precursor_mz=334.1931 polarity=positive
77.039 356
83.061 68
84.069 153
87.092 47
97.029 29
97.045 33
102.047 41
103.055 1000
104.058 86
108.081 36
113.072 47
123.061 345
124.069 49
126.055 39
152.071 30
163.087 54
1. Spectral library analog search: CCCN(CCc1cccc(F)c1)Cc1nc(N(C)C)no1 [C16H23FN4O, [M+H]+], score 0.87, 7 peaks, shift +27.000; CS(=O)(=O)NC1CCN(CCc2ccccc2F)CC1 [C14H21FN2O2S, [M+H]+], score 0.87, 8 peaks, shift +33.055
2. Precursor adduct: [M+H]+
3. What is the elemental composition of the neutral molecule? C18H24FN3O2
4. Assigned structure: CNC(=O)C1(C(=O)N2CCN(C(C)c3cccc(F)c3)CC2)CC1
5. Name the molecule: 1-{4-[1-(3-fluorophenyl)ethyl]piperazine-1-carbonyl}-N-methylcyclopropane-1-carboxamide
6. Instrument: Bruker timsTOF Pro 2
7. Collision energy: 60 eV
8. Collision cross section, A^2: 176.3
